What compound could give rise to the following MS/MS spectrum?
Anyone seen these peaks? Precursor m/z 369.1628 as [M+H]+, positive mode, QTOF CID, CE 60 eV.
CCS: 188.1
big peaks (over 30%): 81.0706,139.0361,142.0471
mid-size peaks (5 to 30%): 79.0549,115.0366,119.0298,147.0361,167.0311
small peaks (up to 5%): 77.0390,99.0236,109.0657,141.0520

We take [M+H]+, so the intact neutral weighs 369.1628 - 1.0073 = 368.1555 Da.
Mass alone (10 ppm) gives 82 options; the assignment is C18H22F2N2O4, error +2.1 ppm, RDBE 8.
Interpretation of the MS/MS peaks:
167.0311 C9H5F2O+, loss of C9H18N2O3
142.0471 C7H6F2N+, loss of C11H17NO4
139.0361 C8H5F2+, loss of C10H18N2O4
115.0366 C6H5F2+, loss of C12H18N2O4
81.0706 C6H9+, loss of C12H14F2N2O4
Pieces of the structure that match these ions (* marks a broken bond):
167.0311 *C(=O)CC(*)c1ccc(F)cc1F
142.0471 *NC(*)c1ccc(F)cc1F
139.0361 *CC(*)c1ccc(F)cc1F
115.0366 *c1ccc(F)cc1F
The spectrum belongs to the C18H22F2N2O4 compound c1c(F)ccc(C(CC(=O)NC2CCC(C(=O)O)CC2)NC(C)=O)c1F.
